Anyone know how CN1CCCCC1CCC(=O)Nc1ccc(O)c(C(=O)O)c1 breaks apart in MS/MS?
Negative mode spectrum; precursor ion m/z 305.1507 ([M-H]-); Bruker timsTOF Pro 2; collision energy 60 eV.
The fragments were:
peak(78.0352, 4) "C5H4N-"
peak(93.0346, 7) "C6H5O-"
peak(106.0296, 8) "C6H4NO-"
peak(107.0382, 100) "C6H5NO-"
peak(118.0290, 12) "C7H4NO-"
peak(119.0494, 35) "C8H7O-"
peak(134.0244, 32) "C7H4NO2-"
CCS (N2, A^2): 175.0
